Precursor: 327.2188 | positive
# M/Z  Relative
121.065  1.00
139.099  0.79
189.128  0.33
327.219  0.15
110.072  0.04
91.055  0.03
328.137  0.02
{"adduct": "[M+H]+", "formula": "C19H26N4O", "fragments": "189.128 C13H17O+, 139.099 C6H11N4+, 121.065 C8H9O+", "smiles": "COc1ccccc1C(NCc1nnc2n1CCC2)C1CCCC1", "name": "[cyclopentyl(2-methoxyphenyl)methyl]({5H,6H,7H-pyrrolo[2,1-c][1,2,4]triazol-3-yl}methyl)amine", "instrument": "Bruker timsTOF Pro 2", "collision_energy": "20 eV", "ccs": "178.1"}
